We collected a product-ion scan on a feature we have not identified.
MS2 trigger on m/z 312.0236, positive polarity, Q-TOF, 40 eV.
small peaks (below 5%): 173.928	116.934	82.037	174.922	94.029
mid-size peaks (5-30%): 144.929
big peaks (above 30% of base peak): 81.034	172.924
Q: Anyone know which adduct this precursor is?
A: [M+H]+
Q: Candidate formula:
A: C13H14BrNO3
Q: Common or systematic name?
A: 5-bromo-N-[(furan-2-yl)methyl]-N-(propan-2-yl)furan-3-carboxamide
Q: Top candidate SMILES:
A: CC(C)N(Cc1ccco1)C(=O)c1coc(Br)c1
